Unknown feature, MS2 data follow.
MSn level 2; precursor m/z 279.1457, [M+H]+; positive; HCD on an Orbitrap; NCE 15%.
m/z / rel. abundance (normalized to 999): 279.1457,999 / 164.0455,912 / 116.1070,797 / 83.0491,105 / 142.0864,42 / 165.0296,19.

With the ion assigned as [M+H]+, the free molecule has mass 279.1457 - 1.0073 = 278.1384.
The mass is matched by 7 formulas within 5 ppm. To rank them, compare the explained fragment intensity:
C13H18N4O3 +1.9 ppm, 100%
C8H19ClN8O +5.0 ppm, 97%
C10H19FN4O4 -2.2 ppm, 50%
C11H23N2O4P -4.0 ppm, 50%
Anyone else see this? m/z 142.0864 fits C7H12NO2+ from C13H18N4O3 but nothing from C8H19ClN8O.
Consensus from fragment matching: C13H18N4O3 (+1.9 ppm error, RDBE 7).
Fragment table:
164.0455 C7H6N3O2+, loss of C6H13NO
142.0864 C7H12NO2+, loss of C6H7N3O
116.1070 C6H14NO+, loss of C7H5N3O2
83.0491 C5H7O+, loss of C8H12N4O2
We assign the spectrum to 6-({methyl[(oxolan-3-yl)methyl]carbamoyl}amino)pyridine-2-carboxamide, formula C13H18N4O3, SMILES CN(CC1CCOC1)C(=O)Nc1cccc(C(N)=O)n1.
Without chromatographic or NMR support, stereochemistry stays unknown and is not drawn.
